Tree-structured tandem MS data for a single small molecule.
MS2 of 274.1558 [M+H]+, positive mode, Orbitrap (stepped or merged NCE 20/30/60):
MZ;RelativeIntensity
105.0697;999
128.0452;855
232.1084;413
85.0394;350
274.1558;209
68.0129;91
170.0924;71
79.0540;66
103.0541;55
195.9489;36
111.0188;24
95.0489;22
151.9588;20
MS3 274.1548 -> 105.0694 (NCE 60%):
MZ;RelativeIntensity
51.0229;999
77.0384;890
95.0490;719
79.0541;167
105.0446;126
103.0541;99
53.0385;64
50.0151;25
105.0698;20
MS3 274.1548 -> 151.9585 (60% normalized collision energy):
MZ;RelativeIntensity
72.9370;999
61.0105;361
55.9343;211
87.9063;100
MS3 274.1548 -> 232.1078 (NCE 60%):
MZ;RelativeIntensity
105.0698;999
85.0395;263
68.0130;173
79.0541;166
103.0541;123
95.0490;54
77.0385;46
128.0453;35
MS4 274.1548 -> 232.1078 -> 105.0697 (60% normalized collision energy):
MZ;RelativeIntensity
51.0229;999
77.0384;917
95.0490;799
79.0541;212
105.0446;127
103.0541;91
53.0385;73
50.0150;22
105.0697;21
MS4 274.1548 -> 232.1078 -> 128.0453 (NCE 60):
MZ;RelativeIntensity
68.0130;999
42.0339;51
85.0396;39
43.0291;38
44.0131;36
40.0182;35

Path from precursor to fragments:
C15H20N3O2+ -(C7H11N3O2)-> C8H9+
C15H20N3O2+ -(C3H6)-> C12H14N3O2+ -(C4H5N3O2)-> C8H9+
C15H20N3O2+ -(C3H6)-> C12H14N3O2+ -(C8H8)-> C4H6N3O2+
Q: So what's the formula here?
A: C15H19N3O2
Q: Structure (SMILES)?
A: n1(C(C)C)c(=O)cc(NC(C)c2ccccc2)[nH]c1=O
Q: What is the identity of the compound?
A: Mavacamten
